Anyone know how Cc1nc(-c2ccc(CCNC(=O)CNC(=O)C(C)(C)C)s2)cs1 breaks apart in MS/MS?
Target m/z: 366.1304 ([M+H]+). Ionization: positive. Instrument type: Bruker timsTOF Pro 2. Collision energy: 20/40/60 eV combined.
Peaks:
Tall (above 30% of base peak): 208.026 [C10H10NS2+],225.053 [C10H13N2S2+],366.131 [C17H24N3O2S2+]. Medium (5-30%): 134.019,196.026 [C9H10NS2+],166.999,142.087 [C7H12NO2+]. Short (below 5%): 123.027,114.092 [C6H12NO+],348.120 [C17H22N3OS2+].
CCS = 179.0
